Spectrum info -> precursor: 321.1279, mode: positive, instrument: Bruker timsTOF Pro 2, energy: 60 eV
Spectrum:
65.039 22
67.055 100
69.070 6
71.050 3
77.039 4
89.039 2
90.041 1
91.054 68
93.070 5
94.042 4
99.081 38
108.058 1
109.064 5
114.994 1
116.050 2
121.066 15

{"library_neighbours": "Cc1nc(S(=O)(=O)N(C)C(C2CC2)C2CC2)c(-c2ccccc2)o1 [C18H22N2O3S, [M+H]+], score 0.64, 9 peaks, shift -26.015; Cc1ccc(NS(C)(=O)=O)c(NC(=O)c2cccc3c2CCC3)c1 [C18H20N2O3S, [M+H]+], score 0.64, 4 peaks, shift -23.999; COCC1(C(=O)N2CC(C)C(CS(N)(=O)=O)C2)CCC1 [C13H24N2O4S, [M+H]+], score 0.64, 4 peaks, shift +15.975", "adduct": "[M+H]+", "formula": "C16H20N2O3S", "smiles": "COc1ccccc1Cc1nnc(SC2CCCC2OC)o1"}
